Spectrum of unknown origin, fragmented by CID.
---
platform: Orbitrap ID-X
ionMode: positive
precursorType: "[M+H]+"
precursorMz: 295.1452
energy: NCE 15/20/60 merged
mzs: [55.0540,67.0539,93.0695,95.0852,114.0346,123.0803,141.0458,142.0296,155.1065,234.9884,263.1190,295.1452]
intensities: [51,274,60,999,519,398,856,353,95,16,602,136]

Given [M+H]+, one obtains M = 295.1452 - 1.0073 = 294.1379 Da.
The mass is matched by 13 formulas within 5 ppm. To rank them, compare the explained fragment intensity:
C15H19FN2O3 -0.2 ppm, 100%
C9H20FN6O2P +3.3 ppm, 100%
C8H19FN8OS -2.5 ppm, 91%
Tie-break: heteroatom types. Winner C15H19FN2O3 (-0.2 ppm, RDBE 7); runner-up C9H20FN6O2P needs more element kinds.
Working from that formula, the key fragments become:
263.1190 C14H16FN2O2+, loss of methanol (CH4O)
155.1065 C9H15O2+, loss of C6H5FN2O
141.0458 C6H6FN2O+, loss of C9H14O2
123.0803 C8H11O+, loss of C7H9FN2O2
95.0852 C7H11+, loss of C8H9FN2O3
93.0695 C7H9+, loss of C8H11FN2O3
67.0539 C5H7+, loss of C10H13FN2O3
Pieces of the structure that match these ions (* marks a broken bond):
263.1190 *C(=O)C1CCCCC1(C)NC(=O)c1ccc(F)cn1
155.1065 *C1(C)CCCCC1C(=O)OC
141.0458 *NC(=O)c1ccc(F)cn1
123.0803 *C(=O)C1CCCCC1(*)C
Assigned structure COC(=O)C1CCCCC1(C)NC(=O)c1ccc(F)cn1; molecular formula C15H19FN2O3.
